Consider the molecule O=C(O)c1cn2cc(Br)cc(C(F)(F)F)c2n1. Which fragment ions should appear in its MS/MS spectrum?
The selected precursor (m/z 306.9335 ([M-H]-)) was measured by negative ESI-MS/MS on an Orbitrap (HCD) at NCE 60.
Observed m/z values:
| m/z | rel. int. |
|---|---|
| 74.003 | 7 |
| 78.918 | 100 |
| 88.000 | 10 |
| 163.010 | 7 |
| 192.940 | 2 |
| 262.943 | 6 |
